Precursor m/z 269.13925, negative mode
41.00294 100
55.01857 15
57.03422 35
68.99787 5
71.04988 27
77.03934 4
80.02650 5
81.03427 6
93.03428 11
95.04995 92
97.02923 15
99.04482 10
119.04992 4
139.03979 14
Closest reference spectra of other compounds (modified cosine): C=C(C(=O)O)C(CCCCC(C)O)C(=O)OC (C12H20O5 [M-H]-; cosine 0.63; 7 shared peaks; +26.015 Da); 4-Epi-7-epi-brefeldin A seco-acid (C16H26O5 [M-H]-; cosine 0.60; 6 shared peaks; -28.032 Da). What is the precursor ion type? [M-H]-. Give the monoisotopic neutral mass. 270.1467. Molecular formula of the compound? C14H22O5. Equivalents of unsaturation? 4. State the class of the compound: Pyranones and derivatives. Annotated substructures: alcohol. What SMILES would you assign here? Cc1c(O)cc(CC(O)C(C)C(O)C(C)C)oc1=O. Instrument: Orbitrap ID-X. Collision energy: 60% (normalized).
